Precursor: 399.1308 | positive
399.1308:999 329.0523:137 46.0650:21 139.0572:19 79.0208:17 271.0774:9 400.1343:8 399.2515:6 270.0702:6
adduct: [M+H]+
formula: C20H22N4OS2
fragments: 329.0523 C15H13N4OS2+
name: 2,3-dimethyl-8-(pentylsulfanyl)-5-phenylthieno[3,2-e][1,2,4]triazolo[4,3-a]pyrimidin-4(5H)-one
smiles: CCCCCSc1nnc2n(-c3ccccc3)c(=O)c3c(C)c(C)sc3n12
instrument: Orbitrap ID-X
collision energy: NCE 20%
